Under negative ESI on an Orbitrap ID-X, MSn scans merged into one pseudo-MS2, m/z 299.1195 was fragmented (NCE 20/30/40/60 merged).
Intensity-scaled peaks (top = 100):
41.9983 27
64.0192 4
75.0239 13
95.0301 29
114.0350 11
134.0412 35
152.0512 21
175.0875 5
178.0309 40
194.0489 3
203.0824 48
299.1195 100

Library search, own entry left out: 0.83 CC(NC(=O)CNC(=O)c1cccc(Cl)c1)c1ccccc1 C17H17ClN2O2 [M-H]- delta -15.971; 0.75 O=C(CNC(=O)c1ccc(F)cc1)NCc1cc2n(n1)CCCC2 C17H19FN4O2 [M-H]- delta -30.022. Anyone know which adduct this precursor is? [M-H]-. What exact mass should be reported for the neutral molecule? 300.1274. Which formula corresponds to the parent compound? C17H17FN2O2. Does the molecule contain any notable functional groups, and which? amide; benzene ring; aryl fluoride. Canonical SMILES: c1(F)cccc(C(=O)NCC(=O)NC(C)c2ccccc2)c1.
